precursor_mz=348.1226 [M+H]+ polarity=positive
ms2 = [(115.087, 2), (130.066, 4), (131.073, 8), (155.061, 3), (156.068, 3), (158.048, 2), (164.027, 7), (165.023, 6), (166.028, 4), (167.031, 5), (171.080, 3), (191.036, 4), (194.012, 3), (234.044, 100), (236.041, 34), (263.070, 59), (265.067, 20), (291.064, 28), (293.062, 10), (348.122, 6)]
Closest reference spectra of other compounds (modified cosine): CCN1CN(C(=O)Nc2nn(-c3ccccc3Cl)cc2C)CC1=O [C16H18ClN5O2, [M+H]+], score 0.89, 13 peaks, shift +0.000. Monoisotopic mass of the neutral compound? 347.1149. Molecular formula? C16H18ClN5O2. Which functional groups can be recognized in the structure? lactam, urea, benzene ring, pyrazole, aryl chloride. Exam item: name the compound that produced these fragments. N-[1-(3-chlorophenyl)-5-methyl-1H-pyrazol-3-yl]-3-ethyl-4-oxoimidazolidine-1-carboxamide. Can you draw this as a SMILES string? CCN1CN(C(=O)Nc2cc(C)n(-c3cccc(Cl)c3)n2)CC1=O. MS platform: Bruker timsTOF Pro 2. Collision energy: stepped 20/40/60 eV. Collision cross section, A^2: 190.1.
